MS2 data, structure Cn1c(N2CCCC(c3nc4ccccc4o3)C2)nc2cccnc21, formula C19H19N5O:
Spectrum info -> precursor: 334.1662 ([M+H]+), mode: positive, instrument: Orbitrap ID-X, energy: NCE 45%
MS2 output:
strong: 186.0912 [C12H12NO+]
medium: 334.1660 [C19H20N5O+],215.1291 [C12H15N4+],149.0820 [C7H9N4+]
weak: 161.0821 [C8H9N4+]
